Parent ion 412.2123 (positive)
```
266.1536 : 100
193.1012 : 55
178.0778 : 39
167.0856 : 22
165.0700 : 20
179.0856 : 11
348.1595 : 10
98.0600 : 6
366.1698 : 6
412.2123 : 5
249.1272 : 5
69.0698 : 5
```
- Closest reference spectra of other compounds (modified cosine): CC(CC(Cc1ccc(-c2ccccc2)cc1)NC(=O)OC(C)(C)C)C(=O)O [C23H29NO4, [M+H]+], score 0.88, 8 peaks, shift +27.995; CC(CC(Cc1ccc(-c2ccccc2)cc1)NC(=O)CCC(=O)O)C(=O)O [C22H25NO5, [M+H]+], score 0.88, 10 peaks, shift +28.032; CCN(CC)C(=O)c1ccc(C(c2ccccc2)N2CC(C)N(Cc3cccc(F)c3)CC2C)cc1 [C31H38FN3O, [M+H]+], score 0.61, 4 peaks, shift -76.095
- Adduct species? [M+H]+
- Possible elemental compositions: C24H29NO5 (+1.1 ppm), C17H27ClFN9 (-2.9 ppm), C17H31F6NOS (+4.8 ppm); 36 CHNOPSFCl formulas within 5 ppm
- Empirical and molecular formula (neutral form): C24H29NO5
- Annotated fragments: 348.1595 C22H22NO3+, 266.1536 C18H20NO+, 193.1012 C15H13+, 179.0856 C14H11+, 178.0778 C14H10+, 167.0856 C13H11+, 165.0700 C13H9+, 98.0600 C5H8NO+
- Calculate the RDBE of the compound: 11
- What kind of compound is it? Biphenyls and derivatives
- Molecule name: Sacubitril
- Structure, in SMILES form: c1cccc(-c2ccc(CC(CC(C)C(=O)OCC)NC(=O)CCC(=O)O)cc2)c1
- Which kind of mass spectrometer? Orbitrap ID-X
- Collision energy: stepped or merged NCE 15/20/60
